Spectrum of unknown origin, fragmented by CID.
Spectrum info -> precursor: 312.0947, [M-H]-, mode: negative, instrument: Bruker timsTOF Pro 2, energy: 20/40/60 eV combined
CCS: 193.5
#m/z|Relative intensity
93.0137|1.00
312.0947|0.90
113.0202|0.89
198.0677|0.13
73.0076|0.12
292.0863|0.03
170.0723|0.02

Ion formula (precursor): C17H12F2N3O-
Ion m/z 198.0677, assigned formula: C11H8N3O-
Formula: C17H13F2N3O
Q: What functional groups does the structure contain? amide; benzene ring; imidazole; aryl fluoride
Give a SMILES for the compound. Cn1ccnc1-c1cccc(NC(=O)c2ccc(F)cc2F)c1
Structure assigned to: 2,4-difluoro-N-[3-(1-methyl-1H-imidazol-2-yl)phenyl]benzamide
